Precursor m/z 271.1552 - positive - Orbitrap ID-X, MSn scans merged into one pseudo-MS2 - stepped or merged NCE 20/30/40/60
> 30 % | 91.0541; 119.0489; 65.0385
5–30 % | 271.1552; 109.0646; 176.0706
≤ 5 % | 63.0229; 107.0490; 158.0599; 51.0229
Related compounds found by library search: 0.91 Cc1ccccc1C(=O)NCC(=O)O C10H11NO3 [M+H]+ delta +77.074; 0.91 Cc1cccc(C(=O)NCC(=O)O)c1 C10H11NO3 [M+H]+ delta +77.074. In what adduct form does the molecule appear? [M+H]+. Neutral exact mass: 270.1481. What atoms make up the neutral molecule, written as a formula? C15H18N4O. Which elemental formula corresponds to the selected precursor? C15H19N4O+. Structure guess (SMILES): [nH]1nc(C2CCN(C(=O)c3ccccc3C)C2)nc1C.
